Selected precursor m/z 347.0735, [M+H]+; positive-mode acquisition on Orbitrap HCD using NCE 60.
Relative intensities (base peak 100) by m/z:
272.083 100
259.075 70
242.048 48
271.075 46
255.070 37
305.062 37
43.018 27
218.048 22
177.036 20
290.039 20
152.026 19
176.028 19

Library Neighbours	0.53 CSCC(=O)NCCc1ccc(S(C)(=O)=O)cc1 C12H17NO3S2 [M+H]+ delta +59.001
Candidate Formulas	C16H15ClN4OS (+2.1 ppm), C11H23O6PS2 (-3.3 ppm), C8H10F4N6O5 (+3.9 ppm); 59 CHNOPSFCl formulas within 5 ppm
Formula	C16H15ClN4OS
Precursor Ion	C16H16ClN4OS+
Fragments	259.075 C13H12ClN4+; 255.070 C13H11N4S+; 242.048 C13H9ClN3+
Groups	ketone, thioether, benzene ring, pyrazole, aryl chloride
Smiles	CC(=O)CSc1nnc(C)c2c(C)n(-c3ccccc3Cl)nc12
